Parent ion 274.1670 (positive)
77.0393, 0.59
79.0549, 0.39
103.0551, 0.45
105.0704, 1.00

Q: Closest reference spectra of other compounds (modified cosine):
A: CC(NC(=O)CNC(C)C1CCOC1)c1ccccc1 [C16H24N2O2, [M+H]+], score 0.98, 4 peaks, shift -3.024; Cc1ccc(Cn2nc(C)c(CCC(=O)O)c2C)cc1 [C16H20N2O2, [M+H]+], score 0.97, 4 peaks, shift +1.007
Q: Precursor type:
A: [M+H]+
Q: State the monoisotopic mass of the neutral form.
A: 273.1590
Q: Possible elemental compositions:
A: C11H20FN5O2 (-1.4 ppm), C6H21ClFN9 (+1.7 ppm), C14H19N5O (+2.8 ppm), C14H27NS2 (+4.5 ppm); 10 CHNOPSFCl formulas within 10 ppm
Q: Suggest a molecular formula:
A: C14H19N5O
Q: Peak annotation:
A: 105.0704 C8H9+, 103.0551 C8H7+, 79.0549 C6H7+, 77.0393 C6H5+
Q: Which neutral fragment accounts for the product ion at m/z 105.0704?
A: C6H11N5O
Q: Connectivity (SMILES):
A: CC(c1ccccc1)N(C)Cc1cn(CC(N)=O)nn1
Q: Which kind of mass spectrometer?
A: Bruker timsTOF Pro 2
Q: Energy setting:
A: 60 eV
Q: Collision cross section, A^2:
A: 166.2
